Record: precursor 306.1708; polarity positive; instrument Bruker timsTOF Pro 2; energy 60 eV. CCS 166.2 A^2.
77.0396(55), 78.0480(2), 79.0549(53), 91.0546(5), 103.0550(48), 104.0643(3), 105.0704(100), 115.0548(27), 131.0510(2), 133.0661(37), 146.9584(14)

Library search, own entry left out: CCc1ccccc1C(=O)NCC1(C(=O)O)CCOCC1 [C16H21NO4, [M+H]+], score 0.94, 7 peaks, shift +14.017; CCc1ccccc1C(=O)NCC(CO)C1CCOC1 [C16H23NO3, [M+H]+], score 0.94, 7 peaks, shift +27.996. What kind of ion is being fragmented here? [M+H]+. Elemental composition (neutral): C17H23NO4. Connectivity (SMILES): CCc1ccccc1C(=O)N1CCCC(COC)(C(=O)O)C1. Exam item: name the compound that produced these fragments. 1-(2-ethylbenzoyl)-3-(methoxymethyl)piperidine-3-carboxylic acid.
